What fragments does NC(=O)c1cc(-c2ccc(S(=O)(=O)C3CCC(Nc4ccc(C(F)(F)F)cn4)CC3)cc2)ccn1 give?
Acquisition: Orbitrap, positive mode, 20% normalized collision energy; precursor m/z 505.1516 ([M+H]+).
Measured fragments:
81.0697  20% <C6H9+>
163.0474  28% <C6H6F3N2+>
243.1098  15% <C12H14F3N2+>
263.0487  100% <C12H11N2O3S+>
343.1128  13%
465.1401  21% <C24H22FN4O3S+>
505.1524  55% <C24H24F3N4O3S+>
